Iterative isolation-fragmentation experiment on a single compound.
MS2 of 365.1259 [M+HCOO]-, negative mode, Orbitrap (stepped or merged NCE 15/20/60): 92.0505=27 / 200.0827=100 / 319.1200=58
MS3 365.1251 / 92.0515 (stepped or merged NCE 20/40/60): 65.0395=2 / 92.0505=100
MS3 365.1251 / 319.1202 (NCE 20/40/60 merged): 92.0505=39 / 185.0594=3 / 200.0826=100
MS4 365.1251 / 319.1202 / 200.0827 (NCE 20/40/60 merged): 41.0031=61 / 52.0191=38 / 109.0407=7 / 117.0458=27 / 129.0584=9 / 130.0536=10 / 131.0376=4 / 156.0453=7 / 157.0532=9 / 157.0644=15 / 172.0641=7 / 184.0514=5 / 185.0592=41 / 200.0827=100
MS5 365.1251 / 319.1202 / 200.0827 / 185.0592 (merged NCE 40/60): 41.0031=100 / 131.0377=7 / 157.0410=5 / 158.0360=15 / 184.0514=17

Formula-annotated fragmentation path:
C19H17N4O4-, minus C13H11N3O4 gives C6H6N-
C19H17N4O4-, minus CH2O2 gives C18H15N4O2-, minus C7H5NO gives C11H10N3O-, minus CH3 gives C10H7N3O-
formula	C18H16N4O2
smiles	c1(-c2ccc(=O)n(C)n2)cccc(NC(=O)Nc2ccccc2)c1
